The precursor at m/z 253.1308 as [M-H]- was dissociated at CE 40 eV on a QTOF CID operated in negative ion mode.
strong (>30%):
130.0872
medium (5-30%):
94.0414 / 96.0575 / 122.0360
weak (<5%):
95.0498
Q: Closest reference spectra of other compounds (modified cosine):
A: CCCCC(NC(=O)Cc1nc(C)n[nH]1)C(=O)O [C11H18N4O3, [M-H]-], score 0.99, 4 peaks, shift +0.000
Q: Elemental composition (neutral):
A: C11H18N4O3
Q: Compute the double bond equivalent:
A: 5
Q: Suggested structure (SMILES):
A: Cc1n[nH]c(CC(=O)NC(CC(C)C)C(=O)O)n1
